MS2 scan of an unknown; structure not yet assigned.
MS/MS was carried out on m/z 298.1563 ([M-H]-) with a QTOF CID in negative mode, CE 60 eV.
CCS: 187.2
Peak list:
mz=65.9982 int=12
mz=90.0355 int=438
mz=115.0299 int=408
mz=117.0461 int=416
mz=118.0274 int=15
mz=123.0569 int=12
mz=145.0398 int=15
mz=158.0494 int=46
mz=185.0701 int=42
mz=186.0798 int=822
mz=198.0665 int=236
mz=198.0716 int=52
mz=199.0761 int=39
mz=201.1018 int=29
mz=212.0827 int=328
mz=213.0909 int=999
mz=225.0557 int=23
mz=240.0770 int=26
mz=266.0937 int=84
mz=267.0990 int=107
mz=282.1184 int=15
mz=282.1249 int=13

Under [M-H]-, neutral M equals 298.1563 + 1.0073 = 299.1636 Da.
Accurate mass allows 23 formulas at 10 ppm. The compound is C17H21N3O2 (+0.7 ppm, 9 rings plus double bonds).
Consistent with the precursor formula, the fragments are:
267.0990 C15H13N3O2-, loss of C2H7
212.0827 C12H10N3O-, loss of C5H10O
198.0665 C11H8N3O-, loss of C6H12O
186.0798 C11H10N2O-, loss of C6H10NO
90.0355 C6H4N-, loss of C11H16N2O2
This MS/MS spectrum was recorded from CCc1cc(=O)[nH]c(-c2cccc(NC(=O)C(C)(C)C)c2)n1, which has the formula C17H21N3O2.
